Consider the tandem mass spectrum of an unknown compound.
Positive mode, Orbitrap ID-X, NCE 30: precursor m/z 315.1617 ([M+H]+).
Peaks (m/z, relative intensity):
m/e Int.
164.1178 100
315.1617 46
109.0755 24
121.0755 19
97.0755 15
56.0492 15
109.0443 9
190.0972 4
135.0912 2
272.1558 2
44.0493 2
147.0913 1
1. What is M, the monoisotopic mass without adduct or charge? 314.1543
2. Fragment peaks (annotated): 164.1178 C9H14N3+, 121.0755 C7H9N2+, 109.0755 C6H9N2+, 97.0755 C5H9N2+, 56.0492 C3H6N+
3. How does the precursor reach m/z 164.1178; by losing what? C8H6FNO
4. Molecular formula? C17H19FN4O
5. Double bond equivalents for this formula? 10
6. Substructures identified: urea; benzene ring; pyrazole; aryl fluoride
7. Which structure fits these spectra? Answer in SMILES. O=C(NCc1ccc(F)cc1)N1CCn2nc(C3CC3)cc2C1
